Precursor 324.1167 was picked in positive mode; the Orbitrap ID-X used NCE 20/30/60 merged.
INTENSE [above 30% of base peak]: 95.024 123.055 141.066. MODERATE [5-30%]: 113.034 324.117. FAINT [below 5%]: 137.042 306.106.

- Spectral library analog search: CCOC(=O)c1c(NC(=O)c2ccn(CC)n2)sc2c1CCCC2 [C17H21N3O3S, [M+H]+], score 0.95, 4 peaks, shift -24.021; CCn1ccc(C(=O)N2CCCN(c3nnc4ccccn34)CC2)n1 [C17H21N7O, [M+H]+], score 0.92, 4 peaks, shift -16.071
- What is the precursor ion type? [M+H]+
- Mass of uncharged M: 323.1092
- Give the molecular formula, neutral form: C18H17N3OS
- Identify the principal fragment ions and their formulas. 306.106 C18H16N3S+; 123.055 C6H7N2O+; 95.024 C4H3N2O+
- Top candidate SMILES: CCn1ccc(C(=O)Nc2ccccc2Sc2ccccc2)n1
